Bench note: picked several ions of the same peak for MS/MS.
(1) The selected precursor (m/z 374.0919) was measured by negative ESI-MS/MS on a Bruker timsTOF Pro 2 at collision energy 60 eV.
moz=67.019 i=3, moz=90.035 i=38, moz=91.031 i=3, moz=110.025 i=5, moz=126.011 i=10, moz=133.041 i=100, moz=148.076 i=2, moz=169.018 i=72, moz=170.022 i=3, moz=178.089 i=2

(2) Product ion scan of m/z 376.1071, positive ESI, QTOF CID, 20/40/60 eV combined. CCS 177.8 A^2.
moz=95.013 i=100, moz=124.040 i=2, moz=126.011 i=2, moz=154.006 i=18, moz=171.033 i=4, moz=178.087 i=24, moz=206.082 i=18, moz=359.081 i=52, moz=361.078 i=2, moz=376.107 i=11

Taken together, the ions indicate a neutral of 375.0992 from 374.0919 as [M-H]-; 375.0998 from 376.1071 as [M+H]+.
{"formula": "C18H18ClN3O4", "fragments": "from the [M-H]- precursor, 169.018 C7H6ClN2O-, 133.041 C7H5N2O-, 126.011 C6H5ClN-, 110.025 C5H4NO2-, 90.035 C6H4N-", "name": "N-(4-carbamoyl-3-chlorophenyl)-1-(furan-3-carbonyl)piperidine-4-carboxamide", "smiles": "NC(=O)c1ccc(NC(=O)C2CCN(C(=O)c3ccoc3)CC2)cc1Cl"}
